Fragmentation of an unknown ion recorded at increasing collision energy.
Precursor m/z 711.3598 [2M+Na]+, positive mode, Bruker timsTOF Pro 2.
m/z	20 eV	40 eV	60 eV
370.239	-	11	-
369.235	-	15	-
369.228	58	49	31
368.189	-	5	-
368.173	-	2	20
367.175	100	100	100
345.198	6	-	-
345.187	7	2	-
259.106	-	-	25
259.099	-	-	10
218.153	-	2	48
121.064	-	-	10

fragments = 367.175 C18H24N4NaO3+; 259.106 C12H16N2NaO3+
formula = C18H24N4O3
smiles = O=C1CC(C(=O)N(C)CC(=O)Nc2cc(C)ccn2)CN1CC1CC1
